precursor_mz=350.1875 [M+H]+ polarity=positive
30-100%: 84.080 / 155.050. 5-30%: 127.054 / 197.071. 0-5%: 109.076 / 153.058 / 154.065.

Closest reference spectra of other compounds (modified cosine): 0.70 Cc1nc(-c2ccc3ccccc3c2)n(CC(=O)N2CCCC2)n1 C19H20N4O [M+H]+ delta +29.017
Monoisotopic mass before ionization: 349.1790
Candidate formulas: C21H23N3O2 (+3.4 ppm), C11H21F2N9O2 (+4.6 ppm), C18H27ClF3N (+5.2 ppm), C13H27N5O4S (+5.3 ppm); 37 CHNOPSFCl formulas within 10 ppm
Which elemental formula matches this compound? C21H23N3O2
Calculated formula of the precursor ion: C21H24N3O2+
What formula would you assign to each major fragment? 197.071 C12H9N2O+; 127.054 C10H7+; 84.080 C5H10N+
Rings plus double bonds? 12
Please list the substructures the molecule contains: amide, benzene ring, piperidine
Compound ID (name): 2-methyl-1-{2-[5-(naphthalen-2-yl)-1,3,4-oxadiazol-2-yl]piperidin-1-yl}propan-1-one
Give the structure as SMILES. CC(C)C(=O)N1CCCCC1c1nnc(-c2ccc3ccccc3c2)o1
Which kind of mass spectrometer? Bruker timsTOF Pro 2
Which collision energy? 60 eV
Collision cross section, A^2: 189.0
